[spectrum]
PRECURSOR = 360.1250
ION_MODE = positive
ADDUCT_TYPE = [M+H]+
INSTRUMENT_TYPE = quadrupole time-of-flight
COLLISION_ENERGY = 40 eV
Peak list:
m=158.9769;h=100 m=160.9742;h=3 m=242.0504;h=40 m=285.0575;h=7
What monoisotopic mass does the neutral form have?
359.1167
What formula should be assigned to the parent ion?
C16H24Cl2N3O2+
For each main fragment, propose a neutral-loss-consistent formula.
285.0575 C13H15Cl2N2O+; 242.0504 C12H14Cl2N+; 158.9769 C7H5Cl2+
Which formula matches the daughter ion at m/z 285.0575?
C13H15Cl2N2O+
Neutral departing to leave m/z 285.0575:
C3H9NO
Neutral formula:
C16H23Cl2N3O2
Calc. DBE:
6
What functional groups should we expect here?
alcohol; tertiary amine; urea; benzene ring; piperidine; aryl chloride
Which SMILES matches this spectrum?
CC(CO)NC(=O)NC1CCN(Cc2ccc(Cl)c(Cl)c2)CC1
